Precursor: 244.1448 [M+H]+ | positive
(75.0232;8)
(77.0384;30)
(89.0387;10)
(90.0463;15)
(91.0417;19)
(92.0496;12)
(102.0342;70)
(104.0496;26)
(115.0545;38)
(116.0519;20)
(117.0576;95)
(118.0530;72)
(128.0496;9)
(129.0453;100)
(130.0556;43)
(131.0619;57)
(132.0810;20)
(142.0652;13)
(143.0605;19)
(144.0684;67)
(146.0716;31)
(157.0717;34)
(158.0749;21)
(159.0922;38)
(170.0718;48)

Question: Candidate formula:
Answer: C14H17N3O
Question: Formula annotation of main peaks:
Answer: 170.0718 C10H8N3+, 131.0619 C8H7N2+, 129.0453 C8H5N2+
Question: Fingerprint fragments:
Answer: 77.0384 = phenyl
Question: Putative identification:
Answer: 4-(2,5-dimethylmorpholin-4-yl)quinazoline
Question: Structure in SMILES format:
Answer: CC1CN(c2ncnc3ccccc23)C(C)CO1
Question: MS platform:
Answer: Bruker timsTOF Pro 2
Question: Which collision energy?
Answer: 60 eV
Question: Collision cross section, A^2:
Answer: 153.6
